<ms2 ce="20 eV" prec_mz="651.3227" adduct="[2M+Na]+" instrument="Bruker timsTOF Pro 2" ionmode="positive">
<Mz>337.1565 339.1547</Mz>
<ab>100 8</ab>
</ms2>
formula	C15H26N2O3S
